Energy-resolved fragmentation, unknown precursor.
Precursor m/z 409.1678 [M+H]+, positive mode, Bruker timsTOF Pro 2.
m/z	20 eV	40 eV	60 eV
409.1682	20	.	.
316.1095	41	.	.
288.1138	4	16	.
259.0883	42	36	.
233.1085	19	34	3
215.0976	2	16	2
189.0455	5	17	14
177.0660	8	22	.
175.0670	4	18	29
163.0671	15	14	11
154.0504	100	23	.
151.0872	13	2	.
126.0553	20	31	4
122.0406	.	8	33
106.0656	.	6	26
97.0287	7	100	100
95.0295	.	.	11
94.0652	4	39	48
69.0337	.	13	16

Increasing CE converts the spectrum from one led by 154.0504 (C7H8NO3+) to one led by 97.0287 (C5H5O2+).
What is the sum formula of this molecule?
C22H21FN4O3
Proposed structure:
c1(F)ccccc1-n1cc(C2OCCC2C(=O)NCC(=O)Nc2ccccc2)cn1
